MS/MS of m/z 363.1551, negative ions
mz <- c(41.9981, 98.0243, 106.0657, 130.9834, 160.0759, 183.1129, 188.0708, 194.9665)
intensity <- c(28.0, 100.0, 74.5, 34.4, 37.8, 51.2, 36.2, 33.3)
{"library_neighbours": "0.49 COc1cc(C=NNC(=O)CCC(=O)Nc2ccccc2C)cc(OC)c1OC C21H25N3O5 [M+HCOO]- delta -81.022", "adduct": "[M+HCOO]-", "neutral_mass": "318.1580", "formula": "C17H22N2O4", "fragments": "188.0708 C11H10NO2-; 183.1129 C9H15N2O2-; 160.0759 C10H10NO-; 106.0657 C7H8N-; 98.0243 C4H4NO2-; 41.9981 CNO-", "smiles": "Cc1ccc(NC(=O)C2CC(=O)N(CC(C)C)C2)cc1C(=O)O", "instrument": "Orbitrap ID-X", "collision_energy": "NCE 60%"}
